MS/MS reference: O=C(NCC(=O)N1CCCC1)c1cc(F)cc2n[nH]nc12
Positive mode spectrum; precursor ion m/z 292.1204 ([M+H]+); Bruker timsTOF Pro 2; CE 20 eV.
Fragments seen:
193.0525/100;221.0476/35;72.0816/25;164.0263/15;292.1208/9;112.0763/3;274.1094/2
